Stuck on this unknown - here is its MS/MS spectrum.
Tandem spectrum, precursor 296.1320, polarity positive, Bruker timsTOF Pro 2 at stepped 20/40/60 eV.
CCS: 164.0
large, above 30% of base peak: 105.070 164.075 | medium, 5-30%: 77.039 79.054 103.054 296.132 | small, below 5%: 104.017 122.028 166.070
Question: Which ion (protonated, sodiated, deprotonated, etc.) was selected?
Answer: [M+H]+
Question: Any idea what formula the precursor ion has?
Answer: C15H22NO3S+
Question: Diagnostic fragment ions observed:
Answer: 77.039 = phenyl
Question: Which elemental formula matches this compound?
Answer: C15H21NO3S
Question: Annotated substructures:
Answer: amide, sulfone, benzene ring
Question: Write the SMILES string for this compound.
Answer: C1(C)CCN(C(=O)Cc2cccc(C)c2)CCS1(=O)=O
Question: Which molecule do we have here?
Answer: 7-methyl-4-[2-(3-methylphenyl)acetyl]-1lambda6,4-thiazepane-1,1-dione
